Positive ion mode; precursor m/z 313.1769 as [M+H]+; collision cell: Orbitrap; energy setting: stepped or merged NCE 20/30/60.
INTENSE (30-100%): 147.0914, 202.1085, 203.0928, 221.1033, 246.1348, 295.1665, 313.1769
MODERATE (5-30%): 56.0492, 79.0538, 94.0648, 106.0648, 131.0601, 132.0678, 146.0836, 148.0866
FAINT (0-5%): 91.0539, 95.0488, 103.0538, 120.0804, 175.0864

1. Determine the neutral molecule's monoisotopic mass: 312.1699
2. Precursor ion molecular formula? C16H21N6O+
3. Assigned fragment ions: 295.1665 C16H19N6+, 246.1348 C12H16N5O+, 203.0928 C10H11N4O+, 202.1085 C10H12N5+, 94.0648 C6H8N+, 79.0538 C6H7+, 56.0492 C3H6N+
4. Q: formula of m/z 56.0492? C3H6N+
5. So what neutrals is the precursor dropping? H2O (water) to 295.1665
6. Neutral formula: C16H20N6O
7. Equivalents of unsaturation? 10
8. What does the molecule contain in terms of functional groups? amide; pyrazole
9. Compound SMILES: Cc1nn(C)c(C)c1-c1cc(C(=O)NCCn2cccc2)[nH]n1
